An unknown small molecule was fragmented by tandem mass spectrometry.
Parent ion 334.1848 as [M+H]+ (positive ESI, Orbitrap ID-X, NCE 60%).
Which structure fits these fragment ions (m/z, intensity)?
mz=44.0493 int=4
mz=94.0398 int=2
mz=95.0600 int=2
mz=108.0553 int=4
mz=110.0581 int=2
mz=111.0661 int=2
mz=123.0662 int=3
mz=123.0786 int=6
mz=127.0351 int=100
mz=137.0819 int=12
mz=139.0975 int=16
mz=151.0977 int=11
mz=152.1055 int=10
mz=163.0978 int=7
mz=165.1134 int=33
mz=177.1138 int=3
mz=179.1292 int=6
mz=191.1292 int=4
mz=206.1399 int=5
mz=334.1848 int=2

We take [M+H]+, so the intact neutral weighs 334.1848 - 1.0073 = 333.1775 Da.
Entry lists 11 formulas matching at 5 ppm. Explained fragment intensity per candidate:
C14H22F3N5O -0.4 ppm, 100%
C12H27N7S2 +1.8 ppm, 92%
C17H21F2N5 +3.1 ppm, 100%
C10H24N9O2P -4.6 ppm, 100%
Result: C17H21F2N5 (+3.1 ppm, RDBE 9). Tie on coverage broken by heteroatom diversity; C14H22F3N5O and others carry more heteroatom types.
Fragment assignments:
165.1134 C8H13N4+, loss of C9H9F2N
151.0977 C7H11N4+, loss of C10H11F2N
139.0975 C6H11N4+, loss of C11H11F2N
137.0819 C6H9N4+, loss of C11H13F2N
127.0351 C7H5F2+, loss of C10H17N5
Fragment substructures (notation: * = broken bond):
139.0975 *N(*)c1ccnc(NCC)n1
137.0819 *N(*)c1ccnc(NCC)n1
127.0351 *Cc1ccc(F)cc1F
Match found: C17H21F2N5 / CCNc1nccc(N2CCN(Cc3ccc(F)cc3F)CC2)n1
